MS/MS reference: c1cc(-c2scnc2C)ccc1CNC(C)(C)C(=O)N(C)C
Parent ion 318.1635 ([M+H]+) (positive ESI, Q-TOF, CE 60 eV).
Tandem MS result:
> 30 %: 128.063 [C10H8+], 188.054 [C11H10NS+] | 5–30 %: 115.055, 117.070, 127.055 [C10H7+], 146.019, 160.035, 161.043, 173.030 [C10H7NS+] | ≤ 5 %: 91.055 [C7H7+], 144.081 [C10H10N+], 148.023, 154.066 [C11H8N+], 156.081 [C11H10N+], 186.038 [C11H8NS+], 187.046 [C11H9NS+]
